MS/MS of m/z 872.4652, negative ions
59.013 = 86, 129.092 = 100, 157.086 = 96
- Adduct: [M+HCOO]-
- Formula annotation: C42H69NO15
- Label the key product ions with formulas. 157.086 C8H13O3-, 129.092 C7H13O2-, 59.013 C2H3O2-
- Neutral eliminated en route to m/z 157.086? C35H57NO14
- Which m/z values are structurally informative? 59.013 = acetate or sugar cross-ring ion
- Which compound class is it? Carbohydrates and carbohydrate conjugates
- Does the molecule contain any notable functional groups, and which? ester; lactone; aldehyde; alcohol; methoxy; tertiary amine
- Structure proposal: COC1C(OC(C)=O)CC(=O)OC(C)CC=CC=CC(O)C(C)CC(CC=O)C1OC1OC(C)C(OC2CC(C)(O)C(OC(=O)CC(C)C)C(C)O2)C(N(C)C)C1O
- Common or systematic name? josamycin
- Instrument: Orbitrap ID-X
- Which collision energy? NCE 20%
